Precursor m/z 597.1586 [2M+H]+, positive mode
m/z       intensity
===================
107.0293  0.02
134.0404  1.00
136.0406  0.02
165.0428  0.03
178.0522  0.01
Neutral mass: 298.0754. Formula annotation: C16H11FN2O3. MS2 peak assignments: 134.0404 C8H5FN+. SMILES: N#Cc1cc(COc2cccc3c2NC(=O)CO3)ccc1F. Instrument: Bruker timsTOF Pro 2. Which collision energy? 60 eV. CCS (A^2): 225.3.
